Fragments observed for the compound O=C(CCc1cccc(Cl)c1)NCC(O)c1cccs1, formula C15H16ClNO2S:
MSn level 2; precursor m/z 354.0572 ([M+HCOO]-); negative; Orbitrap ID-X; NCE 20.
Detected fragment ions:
peak_mz: 44.9980 224.0482 308.0516
Intensity: 100 62 25
